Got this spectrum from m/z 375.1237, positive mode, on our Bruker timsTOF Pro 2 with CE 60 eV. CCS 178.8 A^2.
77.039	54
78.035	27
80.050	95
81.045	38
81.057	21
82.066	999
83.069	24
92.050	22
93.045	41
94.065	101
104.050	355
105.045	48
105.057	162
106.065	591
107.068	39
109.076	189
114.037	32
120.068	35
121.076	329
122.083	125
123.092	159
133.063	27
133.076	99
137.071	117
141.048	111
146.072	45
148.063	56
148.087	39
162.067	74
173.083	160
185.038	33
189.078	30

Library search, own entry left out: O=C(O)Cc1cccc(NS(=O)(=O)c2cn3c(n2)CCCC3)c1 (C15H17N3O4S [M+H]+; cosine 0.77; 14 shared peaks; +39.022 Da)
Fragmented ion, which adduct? [M+H]+
What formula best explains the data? C16H18N6O3S
Which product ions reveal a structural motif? 77.039 = phenyl
Compound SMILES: Cc1c(NS(=O)(=O)c2cn3c(n2)CCCC3)cccc1-n1cn[nH]c1=O
